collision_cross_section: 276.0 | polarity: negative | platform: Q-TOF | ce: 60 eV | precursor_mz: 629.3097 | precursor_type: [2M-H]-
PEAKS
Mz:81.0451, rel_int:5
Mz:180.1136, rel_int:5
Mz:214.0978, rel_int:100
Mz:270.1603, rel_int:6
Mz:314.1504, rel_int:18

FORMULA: C17H21N3O3
FRAGMENTS: 314.1504 C17H20N3O3-; 270.1603 C16H20N3O-; 214.0978 C12H12N3O-; 180.1136 C9H14N3O-; 81.0451 C4H5N2-
SMILES: Cc1nn(C(C)(C)C)cc1C(=O)NCc1ccc(C(=O)O)cc1
